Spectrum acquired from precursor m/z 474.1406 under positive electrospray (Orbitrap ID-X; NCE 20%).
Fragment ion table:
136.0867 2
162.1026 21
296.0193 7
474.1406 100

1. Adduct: [M+H]+
2. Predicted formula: C22H21F2N5O3S
3. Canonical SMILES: Nc1nccc(C2CCCN(C(=O)c3cccc(NS(=O)(=O)c4ccc(F)c(F)c4)c3)C2)n1
